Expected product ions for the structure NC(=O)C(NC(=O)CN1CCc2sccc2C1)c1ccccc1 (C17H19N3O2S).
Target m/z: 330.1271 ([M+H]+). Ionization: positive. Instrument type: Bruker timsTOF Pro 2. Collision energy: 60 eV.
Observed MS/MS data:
77.039 (int. 0.04) C6H5+; 79.054 (int. 0.13) C6H7+; 91.054 (int. 1.00) C7H7+; 97.011 (int. 0.04) C5H5S+; 104.050 (int. 0.04) C7H6N+; 106.065 (int. 0.53) C7H8N+; 111.027 (int. 0.06) C6H7S+; 118.066 (int. 0.64) C8H8N+; 123.026 (int. 0.15) C7H7S+; 125.042 (int. 0.07) C7H9S+; 131.061 (int. 0.04) C8H7N2+; 134.060 (int. 0.05) C8H8NO+; 145.076 (int. 0.13) C9H9N2+; 146.083 (int. 0.13) C9H10N2+; 152.053 (int. 0.51) C8H10NS+; 173.071 (int. 0.05) C10H9N2O+
